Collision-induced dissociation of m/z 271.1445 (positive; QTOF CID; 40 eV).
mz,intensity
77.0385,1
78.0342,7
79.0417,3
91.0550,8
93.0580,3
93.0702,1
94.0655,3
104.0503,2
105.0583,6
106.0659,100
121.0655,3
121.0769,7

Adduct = [M+H]+
Formula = C16H18N2O2
Smiles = Cc1ccccc1OCC(=O)NCCc1ccccn1
